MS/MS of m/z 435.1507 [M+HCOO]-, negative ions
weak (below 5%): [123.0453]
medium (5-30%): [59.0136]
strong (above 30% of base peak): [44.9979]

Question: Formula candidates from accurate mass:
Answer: C17H26O10 (-0.3 ppm), C10H25F2N8O2PS (-0.5 ppm), C14H18N10O4 (+3.2 ppm); 58 CHNOPSFCl formulas within 5 ppm
Question: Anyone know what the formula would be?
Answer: C17H26O10
Question: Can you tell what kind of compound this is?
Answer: Lipids and lipid-like molecules > Prenol lipids
Question: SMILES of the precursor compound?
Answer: CC(=O)OC1(C)CCC2(O)C=COC(OC3OC(CO)C(O)C(O)C3O)C21
Question: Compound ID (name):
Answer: reptoside
Question: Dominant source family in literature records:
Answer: Lamiaceae
Question: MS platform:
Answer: Orbitrap ID-X
Question: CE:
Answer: 60% (normalized)
